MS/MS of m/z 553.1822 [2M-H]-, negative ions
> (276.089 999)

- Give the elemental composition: C14H15NO5
- Which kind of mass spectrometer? Bruker timsTOF Pro 2
- Which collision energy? 20 eV
- Collision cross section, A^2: 222.7
